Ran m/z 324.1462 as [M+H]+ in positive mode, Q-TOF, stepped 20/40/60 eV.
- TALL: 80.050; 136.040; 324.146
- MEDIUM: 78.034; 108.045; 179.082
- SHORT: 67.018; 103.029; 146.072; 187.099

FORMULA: C17H17N5O2
FRAGMENTS: 179.082 C9H11N2O2+, 136.040 C7H6NO2+, 108.045 C6H6NO+, 80.050 C5H6N+, 78.034 C5H4N+
SMILES: c1(N2CCN(C(=O)c3ccn(C)c(=O)c3)CC2)cc(C#N)ccn1
